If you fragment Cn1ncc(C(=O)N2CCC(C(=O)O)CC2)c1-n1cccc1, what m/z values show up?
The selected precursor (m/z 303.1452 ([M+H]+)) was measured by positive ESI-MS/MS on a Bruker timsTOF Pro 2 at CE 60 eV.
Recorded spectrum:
78.034:14[C5H4N+] 92.050:51[C6H6N+] 93.047:22[C5H5N2+] 103.042:58 104.050:47 105.045:25 117.046:16[C7H5N2+] 117.058:12 119.061:60 146.072:14[C8H8N3+] 159.044:28 174.067:100[C9H8N3O+]
CCS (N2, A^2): 167.6
